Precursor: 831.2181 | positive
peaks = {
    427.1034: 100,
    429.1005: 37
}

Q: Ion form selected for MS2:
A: [2M+Na]+
Q: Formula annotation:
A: C20H21ClN2O5
Q: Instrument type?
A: Bruker timsTOF Pro 2
Q: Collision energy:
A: stepped 20/40/60 eV
Q: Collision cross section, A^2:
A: 277.1
